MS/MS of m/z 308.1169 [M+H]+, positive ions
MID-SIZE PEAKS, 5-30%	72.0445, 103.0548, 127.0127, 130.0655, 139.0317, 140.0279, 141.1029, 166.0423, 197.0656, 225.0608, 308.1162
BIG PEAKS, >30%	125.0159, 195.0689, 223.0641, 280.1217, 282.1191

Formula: C15H18ClN3O2
Rdbe: 8
Smiles: C=CCNC(=O)CN1CCNC(=O)C1c1ccccc1Cl
Instrument: Bruker timsTOF Pro 2
Collision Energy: stepped 20/40/60 eV
Ccs: 168.8
